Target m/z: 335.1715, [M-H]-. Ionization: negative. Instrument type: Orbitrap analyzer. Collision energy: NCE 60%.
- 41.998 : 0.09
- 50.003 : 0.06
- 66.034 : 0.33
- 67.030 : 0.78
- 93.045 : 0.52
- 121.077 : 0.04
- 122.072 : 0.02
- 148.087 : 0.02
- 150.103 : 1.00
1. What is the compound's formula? C16H24N4O4
2. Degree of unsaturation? 7
3. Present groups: carboxylic acid; urea; piperidine; morpholine; pyrazole
4. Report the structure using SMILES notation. CC1CN(C(=O)N2CCC(n3ccc(C(=O)O)n3)CC2)CC(C)O1
